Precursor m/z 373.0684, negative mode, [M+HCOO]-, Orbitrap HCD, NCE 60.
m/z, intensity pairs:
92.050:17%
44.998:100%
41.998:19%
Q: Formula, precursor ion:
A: C18H17N2O3S2-
Q: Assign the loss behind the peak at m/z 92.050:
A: C12H11NO3S2
Q: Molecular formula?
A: C17H16N2OS2
Q: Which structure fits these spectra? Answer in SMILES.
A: s1c(CCNC(=O)Nc2ccccc2)ccc1-c1cccs1
Q: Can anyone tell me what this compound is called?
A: 3-(2-{[2,2'-bithiophene]-5-yl}ethyl)-1-phenylurea
